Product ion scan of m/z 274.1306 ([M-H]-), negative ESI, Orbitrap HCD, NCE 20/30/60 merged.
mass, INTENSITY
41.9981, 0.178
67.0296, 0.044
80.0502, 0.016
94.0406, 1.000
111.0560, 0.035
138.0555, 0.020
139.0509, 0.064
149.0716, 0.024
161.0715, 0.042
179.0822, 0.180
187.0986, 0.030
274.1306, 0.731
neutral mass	275.1382
precursor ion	C13H16N5O2-
fragments	179.0822 C9H11N2O2-; 161.0715 C9H9N2O-; 139.0509 C6H7N2O2-; 94.0406 C4H4N3-; 67.0296 C3H3N2-
formula	C13H17N5O2
rdbe	8
groups	alcohol; aniline nitrogen
smiles	Cc1noc(C2CC(O)C(CNc3cnccn3)C2)n1
